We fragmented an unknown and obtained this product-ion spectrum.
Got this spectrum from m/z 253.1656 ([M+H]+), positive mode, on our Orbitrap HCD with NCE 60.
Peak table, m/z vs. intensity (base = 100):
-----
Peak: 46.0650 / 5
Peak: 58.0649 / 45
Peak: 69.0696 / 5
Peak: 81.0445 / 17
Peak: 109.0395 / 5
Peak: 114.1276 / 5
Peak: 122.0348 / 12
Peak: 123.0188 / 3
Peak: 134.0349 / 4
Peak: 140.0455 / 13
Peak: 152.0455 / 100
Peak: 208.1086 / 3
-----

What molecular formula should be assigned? C12H20N4O2. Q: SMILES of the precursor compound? CN(C)CC(C)(C)CNc1ncc(C(=O)O)cn1.
